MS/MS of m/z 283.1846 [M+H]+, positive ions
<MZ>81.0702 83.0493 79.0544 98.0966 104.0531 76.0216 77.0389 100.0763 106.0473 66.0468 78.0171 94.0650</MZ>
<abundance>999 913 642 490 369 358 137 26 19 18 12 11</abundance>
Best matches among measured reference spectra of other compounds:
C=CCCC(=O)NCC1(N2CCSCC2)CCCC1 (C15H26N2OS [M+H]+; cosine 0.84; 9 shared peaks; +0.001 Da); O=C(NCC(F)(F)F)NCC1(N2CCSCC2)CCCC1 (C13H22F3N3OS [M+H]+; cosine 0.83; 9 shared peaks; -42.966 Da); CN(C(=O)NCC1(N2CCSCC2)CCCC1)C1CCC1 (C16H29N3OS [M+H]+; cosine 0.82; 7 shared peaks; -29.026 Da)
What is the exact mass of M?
282.1766
Elemental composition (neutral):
C15H26N2OS
Compute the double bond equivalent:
4
Report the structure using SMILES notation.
CC1CC1C(=O)NCC1(N2CCSCC2)CCCC1
Instrument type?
Bruker timsTOF Pro 2
Which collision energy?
60 eV
CCS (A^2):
167.3
